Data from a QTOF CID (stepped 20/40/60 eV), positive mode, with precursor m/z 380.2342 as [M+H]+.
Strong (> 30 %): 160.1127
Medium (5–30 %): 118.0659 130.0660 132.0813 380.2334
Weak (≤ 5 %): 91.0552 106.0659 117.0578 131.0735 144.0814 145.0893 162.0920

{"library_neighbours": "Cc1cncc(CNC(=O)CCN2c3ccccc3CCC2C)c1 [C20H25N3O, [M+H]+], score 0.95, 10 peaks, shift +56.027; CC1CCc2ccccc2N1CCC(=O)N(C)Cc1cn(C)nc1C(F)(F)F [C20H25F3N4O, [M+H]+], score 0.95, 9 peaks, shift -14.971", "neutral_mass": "379.2260", "candidate_formulas": "C23H29N3O2 (+2.5 ppm), C12H29N9O5 (-5.9 ppm), C20H30F5N (-7.7 ppm), C11H26F5N9 (+10.0 ppm); 35 CHNOPSFCl formulas within 10 ppm", "formula": "C23H29N3O2", "fragments": "160.1127 C11H14N+; 130.0660 C9H8N+; 118.0659 C8H8N+", "groups": "amide; aniline nitrogen; benzene ring", "smiles": "CCNC(=O)c1ccc(CNC(=O)CCN2c3ccccc3CCC2C)cc1", "name": "N-ethyl-4-{[3-(2-methyl-1,2,3,4-tetrahydroquinolin-1-yl)propanamido]methyl}benzamide"}
